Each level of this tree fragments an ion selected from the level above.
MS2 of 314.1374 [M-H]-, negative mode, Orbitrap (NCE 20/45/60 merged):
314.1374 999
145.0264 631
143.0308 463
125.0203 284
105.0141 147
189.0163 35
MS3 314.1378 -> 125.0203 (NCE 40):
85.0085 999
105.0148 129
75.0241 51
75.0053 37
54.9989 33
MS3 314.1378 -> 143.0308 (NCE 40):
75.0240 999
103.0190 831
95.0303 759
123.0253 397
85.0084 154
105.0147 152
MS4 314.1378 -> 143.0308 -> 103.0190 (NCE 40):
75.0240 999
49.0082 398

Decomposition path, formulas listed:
C16H19F3NO2- -(C9H16FNO2)-> C7H3F2-
formula: C16H20F3NO2
smiles: CC(C)(NC(=O)c1ccc(C(F)F)c(F)c1)C1CCOCC1
